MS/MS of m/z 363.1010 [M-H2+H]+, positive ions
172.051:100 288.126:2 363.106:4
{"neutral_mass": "364.1091", "formula": "C20H17ClN4O", "name": "4-(3-chlorophenyl)-1-[4-(1H-1,2,4-triazol-1-yl)benzoyl]-1,2,3,6-tetrahydropyridine", "smiles": "n1cncn1-c1ccc(C(=O)N2CC=C(c3cccc(Cl)c3)CC2)cc1", "instrument": "Bruker timsTOF Pro 2", "collision_energy": "20 eV", "ccs": "192.8"}
